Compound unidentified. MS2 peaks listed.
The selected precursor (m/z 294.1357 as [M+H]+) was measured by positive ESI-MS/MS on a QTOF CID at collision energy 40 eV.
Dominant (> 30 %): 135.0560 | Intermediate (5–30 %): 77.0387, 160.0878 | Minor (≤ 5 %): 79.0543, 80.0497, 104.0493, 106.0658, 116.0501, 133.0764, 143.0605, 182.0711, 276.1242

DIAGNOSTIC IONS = 77.0387 = phenyl
FORMULA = C16H15N5O
RDBE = 12
GROUPS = amide; benzene ring; pyrazole
SMILES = O=C(Nc1cnn(-c2ccccc2)c1)c1cc(C2CC2)[nH]n1
